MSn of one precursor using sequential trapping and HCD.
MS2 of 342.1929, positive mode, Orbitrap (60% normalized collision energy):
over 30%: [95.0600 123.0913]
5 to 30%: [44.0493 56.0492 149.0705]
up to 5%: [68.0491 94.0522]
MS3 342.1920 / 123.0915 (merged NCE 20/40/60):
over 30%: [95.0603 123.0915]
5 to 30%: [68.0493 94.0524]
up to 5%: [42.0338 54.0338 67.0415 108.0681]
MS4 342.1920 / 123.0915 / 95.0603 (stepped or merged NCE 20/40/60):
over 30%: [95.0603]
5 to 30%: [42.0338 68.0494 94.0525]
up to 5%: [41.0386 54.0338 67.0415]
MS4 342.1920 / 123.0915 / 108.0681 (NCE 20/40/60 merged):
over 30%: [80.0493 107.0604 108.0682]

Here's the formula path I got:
C18H24N5O2+, minus C11H13N3O2 gives C7H11N2+, minus C2H4 gives C5H7N2+
C18H24N5O2+, minus C11H13N3O2 gives C7H11N2+, minus CH3 gives C6H8N2+
1. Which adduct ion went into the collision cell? [M+H]+
2. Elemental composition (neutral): C18H23N5O2
3. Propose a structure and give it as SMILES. CCn1cnc2c1CCN(C(C)C(=O)Nc1ccc(C(N)=O)cc1)C2
